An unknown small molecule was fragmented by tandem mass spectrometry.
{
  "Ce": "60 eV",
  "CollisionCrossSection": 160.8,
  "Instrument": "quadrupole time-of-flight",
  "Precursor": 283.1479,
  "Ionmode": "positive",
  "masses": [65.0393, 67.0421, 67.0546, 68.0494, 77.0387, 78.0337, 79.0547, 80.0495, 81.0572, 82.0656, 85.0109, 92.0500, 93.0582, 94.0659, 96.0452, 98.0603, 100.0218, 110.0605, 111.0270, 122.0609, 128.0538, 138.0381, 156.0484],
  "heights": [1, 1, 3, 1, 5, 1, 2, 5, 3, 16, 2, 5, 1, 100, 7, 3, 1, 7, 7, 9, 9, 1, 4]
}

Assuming [M+H]+, what neutral mass results? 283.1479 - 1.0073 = 282.1406 Da.
Candidates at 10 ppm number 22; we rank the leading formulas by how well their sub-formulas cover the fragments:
C14H22N2O2S +1.5 ppm, 100%
C14H19FN2O3 +9.4 ppm, 92%
C7H19FN8OS +7.0 ppm, 90%
C12H16F2N6 +0.6 ppm, 88%
With C14H22N2O2S, the peak at m/z 128.0538 becomes C6H10NS+; with C14H19FN2O3 it stays unassigned.
Consensus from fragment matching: C14H22N2O2S (+1.5 ppm error, RDBE 5).
Fragment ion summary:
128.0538 C6H10NS+, loss of C8H13NO2
122.0609 C7H8NO+, loss of C7H15NOS
110.0605 C6H8NO+, loss of C8H15NOS
94.0659 C6H8N+, loss of C8H15NO2S
82.0656 C5H8N+, loss of C9H15NO2S
Note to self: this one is CC(C)N(C(=O)C1CSC2(C)CCC(=O)N12)C1CC1, C14H22N2O2S.
